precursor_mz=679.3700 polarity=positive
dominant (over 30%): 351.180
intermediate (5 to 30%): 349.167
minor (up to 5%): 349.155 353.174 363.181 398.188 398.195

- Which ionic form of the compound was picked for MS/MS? [2M+Na]+
- what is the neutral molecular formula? C18H24N4O2
- Instrument: Bruker timsTOF Pro 2
- Energy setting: 40 eV
- CCS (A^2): 264.0
